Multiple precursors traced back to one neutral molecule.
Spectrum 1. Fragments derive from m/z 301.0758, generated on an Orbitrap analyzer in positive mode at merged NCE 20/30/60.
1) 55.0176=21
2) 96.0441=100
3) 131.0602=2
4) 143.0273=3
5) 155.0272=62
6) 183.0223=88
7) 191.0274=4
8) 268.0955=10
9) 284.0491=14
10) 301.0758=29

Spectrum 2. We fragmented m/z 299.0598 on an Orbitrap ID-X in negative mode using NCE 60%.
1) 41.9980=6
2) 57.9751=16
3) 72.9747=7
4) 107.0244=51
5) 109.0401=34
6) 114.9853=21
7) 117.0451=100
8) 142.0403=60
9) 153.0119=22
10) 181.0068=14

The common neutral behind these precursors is 300.0685 from 301.0758 as [M+H]+; 300.0671 from 299.0598 as [M-H]-.
Q: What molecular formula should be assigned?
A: C14H12N4O2S
Q: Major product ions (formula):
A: from the [M+H]+ precursor, 284.0491 C14H10N3O2S+; 191.0274 C9H7N2OS+; 183.0223 C7H7N2O2S+; 155.0272 C6H7N2OS+; 143.0273 C5H7N2OS+
Q: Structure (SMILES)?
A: Cc1cc(=O)nc(SCC(=O)Nc2ccccc2C#N)[nH]1
